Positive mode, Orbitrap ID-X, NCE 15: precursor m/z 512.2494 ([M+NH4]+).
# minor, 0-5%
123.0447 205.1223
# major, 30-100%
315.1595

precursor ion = C25H38NO10+
formula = C25H34O10
smiles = OCC1OC(OC(CCCCc2ccc(O)c(O)c2)CCc2ccc(O)c(O)c2)C(O)C(O)C1O
name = Rubranoside A
main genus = Alnus
